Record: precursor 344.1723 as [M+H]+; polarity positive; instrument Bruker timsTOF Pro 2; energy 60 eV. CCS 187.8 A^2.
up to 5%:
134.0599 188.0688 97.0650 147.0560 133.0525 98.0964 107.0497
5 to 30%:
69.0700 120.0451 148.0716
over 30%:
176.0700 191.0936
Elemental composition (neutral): C17H21N5O3. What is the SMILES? COc1ccccc1-c1nnc(NC(=O)CNC(=O)C2CCCC2)[nH]1.
